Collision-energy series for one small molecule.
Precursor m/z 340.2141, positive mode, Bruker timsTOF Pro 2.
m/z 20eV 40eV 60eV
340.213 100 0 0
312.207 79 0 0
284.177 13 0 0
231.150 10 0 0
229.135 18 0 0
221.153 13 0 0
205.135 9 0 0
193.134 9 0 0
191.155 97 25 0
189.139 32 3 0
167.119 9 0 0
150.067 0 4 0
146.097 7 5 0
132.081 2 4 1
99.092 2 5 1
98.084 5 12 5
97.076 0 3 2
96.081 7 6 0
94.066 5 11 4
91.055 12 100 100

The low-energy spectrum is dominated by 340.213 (C19H26N5O+), the high-energy spectrum by 91.055 (C7H7+).
Adduct: [M+H]+
Note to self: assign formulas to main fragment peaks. 229.135 C14H17N2O+, 191.155 C12H19N2+, 189.139 C12H17N2+, 98.084 C5H10N2+, 94.066 C6H8N+, 91.055 C7H7+
Elemental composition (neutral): C19H25N5O
What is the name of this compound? 1-(4-benzyl-1,4-diazepan-1-yl)-2-(4-cyclopropyl-1H-1,2,3-triazol-1-yl)ethan-1-one
Inferred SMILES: C1CN(Cc2ccccc2)CCCN1C(=O)Cn1cc(C2CC2)nn1
